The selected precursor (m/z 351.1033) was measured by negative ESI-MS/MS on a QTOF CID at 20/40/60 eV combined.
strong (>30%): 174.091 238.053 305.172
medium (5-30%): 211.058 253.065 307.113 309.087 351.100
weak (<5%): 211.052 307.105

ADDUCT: [M-H]-
FORMULA: C16H20N2O5S
PRECURSOR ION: C16H19N2O5S-
GROUPS: carboxylic acid, amide, sulfonamide, benzene ring
SMILES: CC(=O)N1CCCc2cc(S(=O)(=O)NC3CC(C(=O)O)C3)ccc21
